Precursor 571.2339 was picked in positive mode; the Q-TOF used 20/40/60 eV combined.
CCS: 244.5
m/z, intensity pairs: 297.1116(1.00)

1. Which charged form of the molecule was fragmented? [2M+Na]+
2. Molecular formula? C14H15FN4O
